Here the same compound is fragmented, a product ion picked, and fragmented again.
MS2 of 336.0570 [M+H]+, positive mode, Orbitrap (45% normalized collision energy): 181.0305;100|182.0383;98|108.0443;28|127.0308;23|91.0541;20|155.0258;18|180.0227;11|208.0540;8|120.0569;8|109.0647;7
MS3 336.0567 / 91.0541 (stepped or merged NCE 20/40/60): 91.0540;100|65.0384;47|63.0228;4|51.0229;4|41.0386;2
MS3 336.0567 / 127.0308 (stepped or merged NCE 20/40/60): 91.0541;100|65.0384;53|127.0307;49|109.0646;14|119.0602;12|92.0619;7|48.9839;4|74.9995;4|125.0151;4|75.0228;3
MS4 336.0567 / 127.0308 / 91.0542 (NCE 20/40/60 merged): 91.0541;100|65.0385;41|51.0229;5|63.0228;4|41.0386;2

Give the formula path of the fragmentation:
C15H15ClN3O2S+, minus C8H8ClN3O2S gives C7H7+
C15H15ClN3O2S+, minus C8H7N3O2S gives C7H8Cl+, minus ClH gives C7H7+
MolecularFormula:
C15H14ClN3O2S
Inferred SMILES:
Cn1c(SCCOc2ccc(Cl)cc2)nnc1-c1ccco1
